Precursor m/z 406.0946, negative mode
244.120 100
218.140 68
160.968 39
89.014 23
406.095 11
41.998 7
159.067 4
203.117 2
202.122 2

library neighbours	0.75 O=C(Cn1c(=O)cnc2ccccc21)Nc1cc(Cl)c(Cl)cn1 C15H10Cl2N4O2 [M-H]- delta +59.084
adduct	[M-H]-
formula	C17H19Cl2N7O
groups	urea, pyridine, pyrazole, aryl chloride
smiles	n1c(Cl)cc(NC(=O)NNc2cc(C(C)C)c3c(C)nn(C)c3n2)cc1Cl
instrument	Orbitrap ID-X
collision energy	stepped or merged NCE 20/30/60
